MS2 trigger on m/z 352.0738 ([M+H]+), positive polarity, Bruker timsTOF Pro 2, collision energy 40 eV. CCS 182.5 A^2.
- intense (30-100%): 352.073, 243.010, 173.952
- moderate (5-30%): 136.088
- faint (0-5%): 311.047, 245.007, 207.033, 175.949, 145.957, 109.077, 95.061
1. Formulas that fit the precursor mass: C11H23Cl2NO5S (-2.5 ppm), C15H15Cl2N5O (+3.3 ppm), C14H19Cl2NO5 (+7.1 ppm), C11H21ClF2NO3PS (+8.2 ppm), C23H10FNO2 (-8.6 ppm); 113 CHNOPSFCl formulas within 10 ppm
2. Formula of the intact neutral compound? C15H15Cl2N5O
3. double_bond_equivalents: 10
4. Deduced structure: c1cnc(C)nc1N1CCN(C(=O)c2c(Cl)cncc2Cl)CC1
